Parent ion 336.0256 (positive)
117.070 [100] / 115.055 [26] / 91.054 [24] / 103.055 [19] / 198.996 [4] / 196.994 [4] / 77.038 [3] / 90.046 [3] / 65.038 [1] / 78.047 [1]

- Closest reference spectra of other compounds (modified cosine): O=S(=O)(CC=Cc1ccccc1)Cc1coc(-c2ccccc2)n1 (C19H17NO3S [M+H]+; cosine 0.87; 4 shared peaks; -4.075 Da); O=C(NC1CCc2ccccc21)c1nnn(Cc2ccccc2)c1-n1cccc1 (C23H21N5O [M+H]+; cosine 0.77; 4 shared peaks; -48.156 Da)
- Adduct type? [M+H]+
- Assigned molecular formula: C12H18BrNO3S
- Precursor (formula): C12H19BrNO3S+
- Assigned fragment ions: 196.994 C9H10Br+; 117.070 C9H9+; 115.055 C9H7+
- What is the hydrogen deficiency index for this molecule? 4
- Any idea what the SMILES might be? Cc1cc(C)c(S(=O)(=O)NCCCO)c(C)c1Br
- MS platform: Bruker timsTOF Pro 2
- Which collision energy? 60 eV
- Collision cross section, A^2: 165.8
